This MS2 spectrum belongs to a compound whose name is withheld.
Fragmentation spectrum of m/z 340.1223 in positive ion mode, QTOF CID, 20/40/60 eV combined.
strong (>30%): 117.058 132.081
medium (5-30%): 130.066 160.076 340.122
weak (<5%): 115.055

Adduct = [M+H]+
Formula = C19H18ClN3O
Smiles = CCN(C(=O)C1CCCc2cccnc21)c1ccc(C#N)c(Cl)c1
